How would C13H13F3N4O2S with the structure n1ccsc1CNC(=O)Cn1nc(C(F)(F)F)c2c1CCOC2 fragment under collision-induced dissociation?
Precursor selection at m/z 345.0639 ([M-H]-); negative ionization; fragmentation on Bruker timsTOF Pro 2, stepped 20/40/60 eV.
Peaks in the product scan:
(345.0634,100) [C13H12F3N4O2S-] (191.0436,46) [C7H6F3N2O-] (161.0336,32) [C6H4F3N2-] (175.0475,27) (315.0544,20) [C12H10F3N4OS-] (155.0425,14) [C7H5F2N2-]
(83.9906,8) (138.9980,8)
CCS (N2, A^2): 185.3
